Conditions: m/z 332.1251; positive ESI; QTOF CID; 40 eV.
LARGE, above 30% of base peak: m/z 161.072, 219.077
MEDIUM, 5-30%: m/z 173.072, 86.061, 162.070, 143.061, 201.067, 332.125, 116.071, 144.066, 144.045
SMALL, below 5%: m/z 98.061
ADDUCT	[M+H]+
FORMULA	C16H17N3O5
SMILES	Cc1cccc2c(=O)n(CC(=O)N3CCOCC3C(=O)O)cnc12
